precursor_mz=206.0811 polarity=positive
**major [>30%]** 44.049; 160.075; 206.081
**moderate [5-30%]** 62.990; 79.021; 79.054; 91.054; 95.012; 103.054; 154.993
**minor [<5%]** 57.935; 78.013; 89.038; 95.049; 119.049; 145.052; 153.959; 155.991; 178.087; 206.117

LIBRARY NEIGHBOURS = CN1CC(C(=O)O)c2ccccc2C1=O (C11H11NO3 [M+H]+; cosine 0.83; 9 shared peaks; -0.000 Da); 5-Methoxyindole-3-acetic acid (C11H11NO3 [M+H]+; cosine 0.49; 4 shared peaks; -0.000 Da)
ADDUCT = [M+H-H2O]+
FORMULA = C11H13NO4
FRAGMENTS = 178.087 C10H12NO2+, 160.075 C10H10NO+, 145.052 C9H7NO+, 95.049 C6H7O+, 95.012 C5H3O2+, 79.054 C6H7+, 44.049 C2H6N+
SMILES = O=C(O)C1CCN(C(=O)c2ccco2)CC1
INSTRUMENT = Orbitrap ID-X
COLLISION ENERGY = NCE 20/30/60 merged
